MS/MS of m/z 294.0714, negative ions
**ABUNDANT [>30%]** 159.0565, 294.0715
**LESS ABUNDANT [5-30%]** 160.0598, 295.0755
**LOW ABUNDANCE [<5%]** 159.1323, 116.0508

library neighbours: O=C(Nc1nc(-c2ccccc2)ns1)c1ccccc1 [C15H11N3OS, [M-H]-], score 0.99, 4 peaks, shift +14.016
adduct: [M-H]-
neutral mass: 295.0779
formula: C16H13N3OS
groups: amide, benzene ring
smiles: Cc1ccc(C(=O)Nc2nc(-c3ccccc3)ns2)cc1
name: 4-methyl-N-(3-phenyl-1,2,4-thiadiazol-5-yl)benzamide
instrument: Bruker timsTOF Pro 2
collision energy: 20/40/60 eV combined
ccs: 172.1
